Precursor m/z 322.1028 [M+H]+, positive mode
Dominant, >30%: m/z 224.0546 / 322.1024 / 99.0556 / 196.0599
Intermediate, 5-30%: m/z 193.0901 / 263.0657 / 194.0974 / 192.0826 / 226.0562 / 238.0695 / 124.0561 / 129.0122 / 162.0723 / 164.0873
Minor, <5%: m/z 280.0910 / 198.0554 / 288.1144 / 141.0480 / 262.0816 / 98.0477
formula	C15H16FN3O2S
groups	lactam, thioether, benzene ring, aryl fluoride
smiles	c1ccc(F)cc1N1CCCC(SCc2noc(C)n2)C1=O
instrument	Bruker timsTOF Pro 2
collision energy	20 eV
ccs	169.8
